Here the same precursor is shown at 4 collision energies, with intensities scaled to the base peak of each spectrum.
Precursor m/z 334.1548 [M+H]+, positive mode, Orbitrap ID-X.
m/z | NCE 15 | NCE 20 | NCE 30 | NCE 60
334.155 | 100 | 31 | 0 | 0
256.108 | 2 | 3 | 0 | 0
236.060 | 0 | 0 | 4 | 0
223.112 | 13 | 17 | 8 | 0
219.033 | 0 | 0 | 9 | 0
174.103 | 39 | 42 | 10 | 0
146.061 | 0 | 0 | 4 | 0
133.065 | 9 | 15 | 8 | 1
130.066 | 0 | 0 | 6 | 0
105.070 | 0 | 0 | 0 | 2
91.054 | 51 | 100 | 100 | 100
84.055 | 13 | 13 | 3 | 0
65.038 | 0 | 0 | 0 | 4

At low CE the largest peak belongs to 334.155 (C20H20N3O2+); by high CE, 91.054 (C7H7+) is largest.
fragments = 174.103 C10H12N3+; 133.065 C9H9O+; 91.054 C7H7+; 84.055 C3H6N3+
formula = C20H19N3O2
smiles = O=C(Nc1cnn(Cc2ccccc2)c1)C1CCOc2ccccc21
